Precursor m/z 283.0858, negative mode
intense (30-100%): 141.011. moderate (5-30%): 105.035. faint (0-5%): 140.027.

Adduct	[M-H]-
Formula	C13H17ClN2O3
Groups	amide; benzene ring; aryl chloride
Name	2-[2-(4-chloro-2-methylphenoxy)acetamido]-N-methylpropanamide
Smiles	Clc1ccc(OCC(=O)NC(C)C(=O)NC)c(C)c1
Instrument	Bruker timsTOF Pro 2
Collision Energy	60 eV
Ccs	166.0
